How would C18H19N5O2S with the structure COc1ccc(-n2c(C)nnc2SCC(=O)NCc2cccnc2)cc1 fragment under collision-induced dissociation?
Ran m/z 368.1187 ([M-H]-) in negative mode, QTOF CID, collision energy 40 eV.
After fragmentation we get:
220.0548:999 113.0038:416 132.0321:304 188.0824:237 106.0663:162 136.0225:76 173.0585:75 137.0199:69
